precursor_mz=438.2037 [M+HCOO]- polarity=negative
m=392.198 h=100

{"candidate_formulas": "C23H27N3O3 (+0.6 ppm), C20H31ClF3NO (+2.2 ppm), C20H28FN3O4 (-2.3 ppm), C12H30ClF2N7O3 (-3.0 ppm); 30 CHNOPSFCl formulas within 5 ppm", "formula": "C23H27N3O3", "fragments": "392.198 C23H26N3O3-", "groups": "amide, benzene ring, pyridine, piperidine", "smiles": "O=C(NC1CCN(C(=O)CCc2ccccc2)CC1)c1cc(C2CC2)[nH]c(=O)c1", "instrument": "Orbitrap ID-X", "collision_energy": "NCE 20%"}
